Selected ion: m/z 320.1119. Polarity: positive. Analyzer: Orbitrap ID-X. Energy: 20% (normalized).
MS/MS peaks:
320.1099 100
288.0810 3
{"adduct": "[M+H]+", "candidate_formulas": "C10H18N5O5P (+0.2 ppm), C15H12F3N5 (+0.4 ppm), C9H14FN7O5 (+1.8 ppm), C9H22NO9P (+4.4 ppm), C7H19F2N7OS2 (-4.5 ppm); 24 CHNOPSFCl formulas within 5 ppm", "formula": "C15H12F3N5"}
